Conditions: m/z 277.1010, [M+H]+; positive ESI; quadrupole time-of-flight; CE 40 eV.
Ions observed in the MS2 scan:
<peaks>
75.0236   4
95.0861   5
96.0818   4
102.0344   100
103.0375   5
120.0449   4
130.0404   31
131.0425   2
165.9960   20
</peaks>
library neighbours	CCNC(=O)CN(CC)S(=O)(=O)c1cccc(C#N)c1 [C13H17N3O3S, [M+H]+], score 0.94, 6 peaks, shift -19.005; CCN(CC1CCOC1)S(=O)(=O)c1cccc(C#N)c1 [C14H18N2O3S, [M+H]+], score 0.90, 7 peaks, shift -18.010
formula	C14H16N2O2S
precursor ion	C14H17N2O2S+
smiles	CC1=C(C)CN(S(=O)(=O)c2ccccc2C#N)CC1
